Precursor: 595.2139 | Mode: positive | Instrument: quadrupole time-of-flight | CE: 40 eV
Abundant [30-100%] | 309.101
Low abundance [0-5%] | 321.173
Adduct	[2M+Na]+
Formula	C16H15FN2O2
Precursor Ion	C32H30F2N4NaO4+
